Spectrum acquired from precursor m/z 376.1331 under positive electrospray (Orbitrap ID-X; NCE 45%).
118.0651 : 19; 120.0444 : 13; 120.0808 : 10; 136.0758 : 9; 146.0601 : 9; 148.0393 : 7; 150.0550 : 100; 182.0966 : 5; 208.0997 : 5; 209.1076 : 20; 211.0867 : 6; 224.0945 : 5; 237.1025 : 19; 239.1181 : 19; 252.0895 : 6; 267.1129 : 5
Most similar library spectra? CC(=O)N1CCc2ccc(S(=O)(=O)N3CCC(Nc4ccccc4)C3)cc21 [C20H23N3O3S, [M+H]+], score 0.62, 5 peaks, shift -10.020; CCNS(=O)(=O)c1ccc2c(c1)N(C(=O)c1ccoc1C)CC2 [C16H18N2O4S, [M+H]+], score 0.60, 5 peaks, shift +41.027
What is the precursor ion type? [M+H]+
What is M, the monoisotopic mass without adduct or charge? 375.1253
Which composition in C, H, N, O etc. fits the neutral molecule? C18H21N3O4S
Structure, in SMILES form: c1(CC(=O)N2CCc3ccc(S(=O)(=O)NCC)cc32)ccc(OC)cn1
